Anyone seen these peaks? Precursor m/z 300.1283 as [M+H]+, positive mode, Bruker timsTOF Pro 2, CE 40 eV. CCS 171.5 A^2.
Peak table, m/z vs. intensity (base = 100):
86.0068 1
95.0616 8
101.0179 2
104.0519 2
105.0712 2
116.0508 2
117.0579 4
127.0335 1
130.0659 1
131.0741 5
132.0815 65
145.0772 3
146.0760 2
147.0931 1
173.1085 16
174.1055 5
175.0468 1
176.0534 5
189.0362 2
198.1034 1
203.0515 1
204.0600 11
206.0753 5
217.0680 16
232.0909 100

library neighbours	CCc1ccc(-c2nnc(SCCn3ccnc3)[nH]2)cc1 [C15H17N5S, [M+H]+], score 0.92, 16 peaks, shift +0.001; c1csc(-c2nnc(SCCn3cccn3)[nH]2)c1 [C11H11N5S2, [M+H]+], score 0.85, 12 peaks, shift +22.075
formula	C15H17N5S
rdbe	10
smiles	CCc1ccc(-c2nnc(SCCn3cccn3)[nH]2)cc1
